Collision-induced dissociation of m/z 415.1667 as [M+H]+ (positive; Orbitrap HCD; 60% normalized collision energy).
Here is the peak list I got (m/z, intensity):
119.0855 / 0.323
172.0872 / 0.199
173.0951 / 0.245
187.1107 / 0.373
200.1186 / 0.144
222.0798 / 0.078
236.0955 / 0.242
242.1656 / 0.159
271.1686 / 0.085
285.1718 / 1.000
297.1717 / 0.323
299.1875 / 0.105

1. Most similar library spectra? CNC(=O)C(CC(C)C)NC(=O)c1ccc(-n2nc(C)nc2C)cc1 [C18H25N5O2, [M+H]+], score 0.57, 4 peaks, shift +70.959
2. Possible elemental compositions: C13H25F2N6O5P (+0.5 ppm), C19H28Cl2N4O2 (+1.2 ppm), C23H27FN2S2 (-1.3 ppm), C14H27FN4O7S (+2.4 ppm), C17H32ClFN2O2S2 (+4.0 ppm); 80 CHNOPSFCl formulas within 5 ppm
3. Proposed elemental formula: C19H28Cl2N4O2
4. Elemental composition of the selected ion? C19H29Cl2N4O2+
5. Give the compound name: Tinostamustine
6. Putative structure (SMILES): Cn1c(CCCCCCC(=O)NO)nc2cc(N(CCCl)CCCl)ccc21
